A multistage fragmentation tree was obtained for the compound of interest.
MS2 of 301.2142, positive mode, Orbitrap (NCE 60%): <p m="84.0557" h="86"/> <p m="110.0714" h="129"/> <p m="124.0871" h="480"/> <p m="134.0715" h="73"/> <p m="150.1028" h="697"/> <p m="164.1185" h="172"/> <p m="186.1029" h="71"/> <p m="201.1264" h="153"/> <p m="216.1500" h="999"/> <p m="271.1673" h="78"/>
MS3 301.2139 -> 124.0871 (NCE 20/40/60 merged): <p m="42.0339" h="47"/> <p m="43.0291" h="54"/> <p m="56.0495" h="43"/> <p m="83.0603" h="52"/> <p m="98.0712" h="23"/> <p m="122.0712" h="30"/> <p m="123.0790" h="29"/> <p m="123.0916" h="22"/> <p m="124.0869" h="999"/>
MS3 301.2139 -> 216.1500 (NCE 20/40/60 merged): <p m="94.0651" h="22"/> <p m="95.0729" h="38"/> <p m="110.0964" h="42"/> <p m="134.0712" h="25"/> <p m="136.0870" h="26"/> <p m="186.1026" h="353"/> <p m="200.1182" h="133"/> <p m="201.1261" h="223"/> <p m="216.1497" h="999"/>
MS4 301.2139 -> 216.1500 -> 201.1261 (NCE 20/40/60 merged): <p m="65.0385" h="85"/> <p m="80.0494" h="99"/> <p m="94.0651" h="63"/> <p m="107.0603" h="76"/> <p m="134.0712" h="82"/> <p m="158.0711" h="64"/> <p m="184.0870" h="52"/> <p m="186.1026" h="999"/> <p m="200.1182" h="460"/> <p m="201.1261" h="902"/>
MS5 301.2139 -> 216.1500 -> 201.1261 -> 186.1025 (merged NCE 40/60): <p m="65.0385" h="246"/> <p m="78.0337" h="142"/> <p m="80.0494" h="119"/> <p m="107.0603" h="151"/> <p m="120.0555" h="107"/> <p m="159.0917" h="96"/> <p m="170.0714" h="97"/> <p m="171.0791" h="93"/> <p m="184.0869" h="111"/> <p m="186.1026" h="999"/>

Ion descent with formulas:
C16H25N6+ -(C10H15N3)-> C6H10N3+
C16H25N6+ -(C3H7N3)-> C13H18N3+ -(CH3)-> C12H15N3+ -(CH3)-> C11H12N3+
Fragmented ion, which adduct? [M+H]+
Assigned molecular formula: C16H24N6
Structure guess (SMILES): Cn1cnnc1C1CCN(c2nccc(C(C)(C)C)n2)CC1
